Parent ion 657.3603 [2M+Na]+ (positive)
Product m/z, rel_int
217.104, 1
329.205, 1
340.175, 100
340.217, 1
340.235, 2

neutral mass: 317.1852
formula: C16H23N5O2
fragments: 340.175 C16H23N5NaO2+
rdbe: 8
instrument: Bruker timsTOF Pro 2
collision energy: 20 eV
ccs: 252.4
